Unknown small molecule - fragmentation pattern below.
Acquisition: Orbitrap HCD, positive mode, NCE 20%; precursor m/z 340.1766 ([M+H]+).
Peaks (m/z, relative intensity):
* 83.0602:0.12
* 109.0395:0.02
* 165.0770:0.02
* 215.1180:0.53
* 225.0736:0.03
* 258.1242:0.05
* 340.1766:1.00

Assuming [M+H]+, what neutral mass results? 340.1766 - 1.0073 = 339.1693 Da.
16 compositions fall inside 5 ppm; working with C18H21N5O2 (-0.6 ppm; RDBE 11).
Fragment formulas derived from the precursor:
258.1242 C14H16N3O2+, loss of C4H6N2
215.1180 C13H15N2O+, loss of C5H7N3O
83.0602 C4H7N2+, loss of C14H15N3O2
Annotated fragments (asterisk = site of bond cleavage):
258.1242 *C(=O)NN=C(C)c1ccc(NC(=O)C2CCC2)cc1
215.1180 *N=C(C)c1ccc(NC(=O)C2CCC2)cc1
83.0602 *c1ccn(C)n1
The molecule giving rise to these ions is CC(=NNC(=O)c1ccn(C)n1)c1ccc(NC(=O)C2CCC2)cc1 (C18H21N5O2).
